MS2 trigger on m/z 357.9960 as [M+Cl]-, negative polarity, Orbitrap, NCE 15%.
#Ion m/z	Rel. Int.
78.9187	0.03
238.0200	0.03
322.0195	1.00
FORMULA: C13H14BrN3O2
NEUTRAL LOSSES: ClH (hydrogen chloride) to 322.0195
GROUPS: carboxylic acid, aniline nitrogen, benzene ring, pyrazole, aryl bromide
SMILES: O=C(O)c1cc(Br)cc(NCCCn2cccn2)c1
